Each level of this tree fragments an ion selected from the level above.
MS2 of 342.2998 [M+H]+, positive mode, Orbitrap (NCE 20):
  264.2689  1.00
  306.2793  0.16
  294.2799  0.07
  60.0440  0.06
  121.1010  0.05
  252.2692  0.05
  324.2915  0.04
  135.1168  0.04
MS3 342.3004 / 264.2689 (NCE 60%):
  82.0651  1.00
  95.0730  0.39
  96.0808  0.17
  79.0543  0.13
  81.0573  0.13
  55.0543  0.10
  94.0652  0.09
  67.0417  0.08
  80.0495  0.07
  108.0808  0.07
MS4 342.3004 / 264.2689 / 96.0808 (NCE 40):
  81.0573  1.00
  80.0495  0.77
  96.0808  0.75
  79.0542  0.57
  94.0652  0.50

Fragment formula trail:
C20H40NO3+, minus C2H6O3 gives C18H34N+, minus C12H24 gives C6H10N+
{"formula": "C20H39NO3", "class": "Lipids and lipid-like molecules > Sphingolipids > Ceramides", "smiles": "CCCCCCCCCCCCCC=CC(O)C(CO)NC(C)=O", "name": "N-acetylsphingosine"}
